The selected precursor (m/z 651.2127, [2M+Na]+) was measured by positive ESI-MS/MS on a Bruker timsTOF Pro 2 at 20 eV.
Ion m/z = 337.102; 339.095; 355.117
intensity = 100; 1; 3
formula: C14H22N2O2S2
rdbe: 5
